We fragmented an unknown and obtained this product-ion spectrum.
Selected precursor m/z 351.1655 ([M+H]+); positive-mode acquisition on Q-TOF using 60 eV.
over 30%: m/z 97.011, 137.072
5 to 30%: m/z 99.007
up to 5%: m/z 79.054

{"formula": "C17H23FN4OS", "smiles": "Cc1nn(C)c(C)c1C(=O)NCC1CC(F)CN1Cc1cccs1"}
